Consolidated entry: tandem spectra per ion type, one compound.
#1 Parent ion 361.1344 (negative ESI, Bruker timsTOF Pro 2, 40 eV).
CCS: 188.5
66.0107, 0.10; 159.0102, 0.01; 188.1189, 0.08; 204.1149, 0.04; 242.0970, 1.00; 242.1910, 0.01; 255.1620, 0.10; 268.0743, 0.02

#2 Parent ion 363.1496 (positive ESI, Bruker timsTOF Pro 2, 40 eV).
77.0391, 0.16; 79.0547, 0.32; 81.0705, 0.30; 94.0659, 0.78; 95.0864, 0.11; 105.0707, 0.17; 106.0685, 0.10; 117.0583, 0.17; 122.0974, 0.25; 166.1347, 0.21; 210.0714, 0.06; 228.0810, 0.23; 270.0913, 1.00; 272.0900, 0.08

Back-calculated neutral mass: 362.1417 from 361.1344 as [M-H]-; 362.1423 from 363.1496 as [M+H]+.
Which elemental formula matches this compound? C17H22N4O3S
Fragmentation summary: from the [M-H]- precursor, 242.0970 C10H16N3O2S-, 66.0107 C2N3-
Assigned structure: n1[nH]c(S(=O)(=O)CC(=O)Nc2ccccc2)nc1CCC1CCCC1
Name: 2-{[3-(2-cyclopentylethyl)-1H-1,2,4-triazol-5-yl]sulfonyl}-N-phenylacetamide
